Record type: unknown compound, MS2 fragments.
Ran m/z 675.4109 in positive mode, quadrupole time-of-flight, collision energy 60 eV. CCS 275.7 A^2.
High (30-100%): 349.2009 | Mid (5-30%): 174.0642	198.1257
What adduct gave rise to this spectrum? [2M+Na]+. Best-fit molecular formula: C19H26N4O. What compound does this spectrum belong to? 5-(propan-2-yl)-N-[1-(propan-2-yl)-1H-pyrazol-3-yl]-1,2,3,4-tetrahydroisoquinoline-2-carboxamide. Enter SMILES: CC(C)c1cccc2c1CCN(C(=O)Nc1ccn(C(C)C)n1)C2.
